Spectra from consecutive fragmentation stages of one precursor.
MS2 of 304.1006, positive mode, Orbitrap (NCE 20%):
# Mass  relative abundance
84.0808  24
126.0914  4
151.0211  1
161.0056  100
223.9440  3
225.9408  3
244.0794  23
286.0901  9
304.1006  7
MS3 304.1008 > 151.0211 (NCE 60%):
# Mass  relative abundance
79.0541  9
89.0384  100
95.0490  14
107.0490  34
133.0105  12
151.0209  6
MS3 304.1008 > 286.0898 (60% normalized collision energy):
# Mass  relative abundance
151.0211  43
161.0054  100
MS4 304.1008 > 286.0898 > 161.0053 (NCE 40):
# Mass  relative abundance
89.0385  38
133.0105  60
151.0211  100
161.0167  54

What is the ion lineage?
C16H18NO3S+ -(H2O)-> C16H16NO2S+ -(C7H11NO)-> C9H5OS+
Q: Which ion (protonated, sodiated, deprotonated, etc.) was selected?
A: [M+H]+
Q: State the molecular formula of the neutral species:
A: C16H17NO3S
Q: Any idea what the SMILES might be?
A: O=C(O)CC1CCCCN1C(=O)c1cccc2ccsc12
